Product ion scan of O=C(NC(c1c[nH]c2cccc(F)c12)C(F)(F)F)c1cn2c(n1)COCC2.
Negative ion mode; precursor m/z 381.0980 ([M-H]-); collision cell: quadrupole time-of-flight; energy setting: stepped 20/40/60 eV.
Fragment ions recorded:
x = [134.041,144.025,166.062,174.017,194.023,214.029,381.099]
intensity = [23,73,887,127,286,999,983]
CCS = 187.4
